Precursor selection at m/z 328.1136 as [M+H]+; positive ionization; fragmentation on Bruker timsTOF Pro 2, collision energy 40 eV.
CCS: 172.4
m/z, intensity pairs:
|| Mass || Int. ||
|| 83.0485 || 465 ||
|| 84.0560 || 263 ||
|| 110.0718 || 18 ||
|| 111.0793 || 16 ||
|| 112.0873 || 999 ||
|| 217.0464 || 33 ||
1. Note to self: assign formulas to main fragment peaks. 112.0873 C5H10N3+; 84.0560 C3H6N3+
2. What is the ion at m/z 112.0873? C5H10N3+
3. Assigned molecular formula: C14H18FN3O3S
4. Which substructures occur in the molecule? sulfonamide, benzene ring, pyrazole, aryl fluoride
5. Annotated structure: CCn1nccc1NS(=O)(=O)c1cc(F)ccc1OC(C)C
